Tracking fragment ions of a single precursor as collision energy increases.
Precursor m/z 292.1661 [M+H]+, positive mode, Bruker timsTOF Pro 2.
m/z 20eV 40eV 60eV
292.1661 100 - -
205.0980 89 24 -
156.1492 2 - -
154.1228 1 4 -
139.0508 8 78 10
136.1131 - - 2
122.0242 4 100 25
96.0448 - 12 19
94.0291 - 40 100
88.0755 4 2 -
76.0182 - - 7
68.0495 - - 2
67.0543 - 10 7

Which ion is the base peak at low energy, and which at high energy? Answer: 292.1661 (C15H22N3O3+) and 94.0291 (C5H4NO+), respectively.
Question: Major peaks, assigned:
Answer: 205.0980 C11H13N2O2+; 139.0508 C6H7N2O2+; 122.0242 C6H4NO2+; 96.0448 C5H6NO+; 94.0291 C5H4NO+
Question: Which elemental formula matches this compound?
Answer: C15H21N3O3
Question: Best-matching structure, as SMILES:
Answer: O=C(NC1CCCC1N1CCC(O)C1)c1cncc(O)c1
